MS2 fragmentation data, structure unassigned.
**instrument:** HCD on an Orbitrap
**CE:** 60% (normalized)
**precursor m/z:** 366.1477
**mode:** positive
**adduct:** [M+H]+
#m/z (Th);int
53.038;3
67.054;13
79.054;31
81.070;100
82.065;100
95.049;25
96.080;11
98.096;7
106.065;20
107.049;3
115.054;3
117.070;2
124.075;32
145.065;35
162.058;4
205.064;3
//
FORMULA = C17H23N3O4S
SMILES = S(N)(=O)(=O)CC1CCN(C(=O)NCc2c(C)oc3ccccc23)CC1
